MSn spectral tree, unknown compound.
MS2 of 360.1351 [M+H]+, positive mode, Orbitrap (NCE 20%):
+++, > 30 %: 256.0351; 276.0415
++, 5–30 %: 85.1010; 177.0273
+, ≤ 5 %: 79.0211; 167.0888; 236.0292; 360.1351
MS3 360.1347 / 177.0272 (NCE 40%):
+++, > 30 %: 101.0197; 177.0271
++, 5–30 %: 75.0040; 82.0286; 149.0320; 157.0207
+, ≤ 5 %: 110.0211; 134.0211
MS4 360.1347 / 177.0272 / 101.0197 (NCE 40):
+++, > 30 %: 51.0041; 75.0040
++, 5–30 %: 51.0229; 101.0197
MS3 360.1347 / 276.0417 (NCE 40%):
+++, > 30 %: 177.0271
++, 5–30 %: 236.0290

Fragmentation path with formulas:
C16H21F3N3OS+, minus C10H17NS gives C6H4F3N2O+
C16H21F3N3OS+, minus C6H12 gives C10H9F3N3OS+
Based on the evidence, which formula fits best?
C16H20F3N3OS
Structure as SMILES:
c1(C(F)(F)F)nn(C)cc1C(=O)Nc1ccsc1C(C)CC(C)C
Compound:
Penthiopyrad
